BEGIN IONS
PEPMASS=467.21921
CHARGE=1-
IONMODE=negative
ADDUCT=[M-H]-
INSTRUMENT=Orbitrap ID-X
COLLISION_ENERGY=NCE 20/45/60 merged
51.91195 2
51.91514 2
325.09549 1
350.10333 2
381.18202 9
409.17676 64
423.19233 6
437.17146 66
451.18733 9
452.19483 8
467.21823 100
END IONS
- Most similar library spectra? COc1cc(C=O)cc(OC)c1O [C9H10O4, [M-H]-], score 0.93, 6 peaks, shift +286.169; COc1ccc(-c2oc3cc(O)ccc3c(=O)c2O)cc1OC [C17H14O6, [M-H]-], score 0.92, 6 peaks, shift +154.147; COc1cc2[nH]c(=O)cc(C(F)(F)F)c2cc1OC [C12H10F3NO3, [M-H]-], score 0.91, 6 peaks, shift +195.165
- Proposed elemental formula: C27H28N6O2
- Identify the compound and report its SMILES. COc1ccc(-c2nc3ccc(-c4nc5ccc(N6CCN(C)CC6)cc5[nH]4)cc3[nH]2)cc1OC
